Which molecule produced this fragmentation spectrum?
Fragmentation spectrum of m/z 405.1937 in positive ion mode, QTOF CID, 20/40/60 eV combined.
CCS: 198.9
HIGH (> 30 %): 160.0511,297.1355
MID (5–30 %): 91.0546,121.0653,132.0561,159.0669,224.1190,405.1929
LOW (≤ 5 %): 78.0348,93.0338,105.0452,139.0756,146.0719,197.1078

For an [M+H]+ ion, the uncharged species has mass 405.1937 - 1.0073 = 404.1864 Da.
116 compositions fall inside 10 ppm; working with C23H24N4O3 (+3.9 ppm; RDBE 14).
Fragment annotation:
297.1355 C16H17N4O2+, loss of C7H8O
160.0511 C8H6N3O+, loss of C15H19NO2
159.0669 C8H7N4+, loss of C15H18O3
121.0653 C8H9O+, loss of C15H16N4O2
91.0546 C7H7+, loss of C16H18N4O3; benzyl/tropylium
Cleavage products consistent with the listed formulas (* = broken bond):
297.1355 *C(=O)C1C2CCC(C2)C1NC(=O)c1cnn2ccc(C)nc12
160.0511 *C(=O)c1cnn2ccc(C)nc12
121.0653 *C(=O)C1C2CCC(C2)C1*
91.0546 *Cc1ccccc1
Match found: C23H24N4O3 / c12nc(C)ccn1ncc2C(=O)NC1C2CCC(C2)C1C(=O)OCc1ccccc1
